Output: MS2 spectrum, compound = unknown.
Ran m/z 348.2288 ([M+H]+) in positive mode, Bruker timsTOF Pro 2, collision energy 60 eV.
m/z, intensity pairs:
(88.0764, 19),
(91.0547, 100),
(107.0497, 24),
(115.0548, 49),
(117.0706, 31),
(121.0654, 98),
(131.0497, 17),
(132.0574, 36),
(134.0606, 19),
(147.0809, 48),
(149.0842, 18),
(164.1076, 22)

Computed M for [M+H]+: 348.2288 - 1.0073 = 347.2215
Of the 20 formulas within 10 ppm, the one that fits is C19H29N3O3 (+1.8 ppm, RDBE 7).
Main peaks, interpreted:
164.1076 C10H14NO+, loss of C9H16N2O2
147.0809 C10H11O+, loss of C9H19N3O2
134.0606 C8H8NO+, loss of C11H22N2O2
121.0654 C8H9O+, loss of C11H21N3O2
117.0706 C9H9+, loss of C10H21N3O3
115.0548 C9H7+, loss of C10H23N3O3
107.0497 C7H7O+, loss of C12H23N3O2
91.0547 C7H7+, loss of C12H23N3O3; benzyl/tropylium
88.0764 C4H10NO+, loss of C15H20N2O2
Fragments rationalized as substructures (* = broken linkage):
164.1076 *NC1CC1c1ccc(OC)cc1
147.0809 *C1CC1c1ccc(OC)cc1
121.0654 *C(*)c1ccc(OC)cc1
117.0706 *c1ccc(C2CC2*)cc1
Verdict: C1CN(C(C)(C)CNC(=O)NC2CC2c2ccc(OC)cc2)CCO1 (formula C19H29N3O3).
